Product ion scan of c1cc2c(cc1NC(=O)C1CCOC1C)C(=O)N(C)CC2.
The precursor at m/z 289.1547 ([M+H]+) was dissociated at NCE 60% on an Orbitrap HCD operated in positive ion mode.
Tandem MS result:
+++, above 30% of base peak: 69.033 [C4H5O+], 120.081 [C8H10N+], 132.044 [C8H6NO+], 132.081 [C9H10N+], 146.060 [C9H8NO+], 160.076 [C10H10NO+]
++, 5-30%: 104.049 [C7H6N+], 128.049 [C9H6N+]
